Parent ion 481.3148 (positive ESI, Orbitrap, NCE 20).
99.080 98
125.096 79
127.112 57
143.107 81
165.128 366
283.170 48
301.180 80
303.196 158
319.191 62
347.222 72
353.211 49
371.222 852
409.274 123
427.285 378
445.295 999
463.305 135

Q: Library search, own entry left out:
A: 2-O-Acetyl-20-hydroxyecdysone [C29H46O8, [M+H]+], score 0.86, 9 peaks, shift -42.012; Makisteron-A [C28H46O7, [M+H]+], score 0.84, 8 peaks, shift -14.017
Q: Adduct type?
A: [M+H]+
Q: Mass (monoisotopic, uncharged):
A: 480.3087
Q: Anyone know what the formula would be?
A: C27H44O7
Q: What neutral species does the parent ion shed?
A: H4O2 (two waters) to 445.295
Q: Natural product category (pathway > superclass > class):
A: Terpenoids > Steroids
Q: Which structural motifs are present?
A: ketone; alcohol; steroid-type tetracycle
Q: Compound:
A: 20-HYDROXYECDYSONE
Q: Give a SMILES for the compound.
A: CC(C)(O)CCC(O)C(C)(O)C1CCC2(O)C3=CC(=O)C4CC(O)C(O)CC4(C)C3CCC12C
Q: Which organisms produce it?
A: Rhaponticum carthamoides, Ajuga reptans, Rhaponticum integrifolium, Spinacia oleracea and others
